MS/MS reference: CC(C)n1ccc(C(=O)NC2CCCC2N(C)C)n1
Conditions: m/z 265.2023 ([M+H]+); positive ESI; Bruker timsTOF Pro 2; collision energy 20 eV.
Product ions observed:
137.072 16 C7H9N2O+
154.098 5 C7H12N3O+
220.145 100 C12H18N3O+
265.203 45 C14H25N4O+
